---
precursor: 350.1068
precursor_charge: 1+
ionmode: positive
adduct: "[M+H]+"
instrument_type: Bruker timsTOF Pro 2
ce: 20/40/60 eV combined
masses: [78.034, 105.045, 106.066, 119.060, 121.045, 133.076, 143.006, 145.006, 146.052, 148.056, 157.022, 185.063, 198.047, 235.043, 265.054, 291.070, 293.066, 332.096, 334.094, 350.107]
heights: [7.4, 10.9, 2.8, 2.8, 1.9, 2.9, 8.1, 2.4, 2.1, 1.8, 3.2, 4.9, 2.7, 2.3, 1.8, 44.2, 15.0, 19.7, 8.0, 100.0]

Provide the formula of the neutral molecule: C17H17ClFN3O2
Canonical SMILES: CNC(=O)c1cc(N2CCOC(c3ccc(F)c(Cl)c3)C2)ccn1
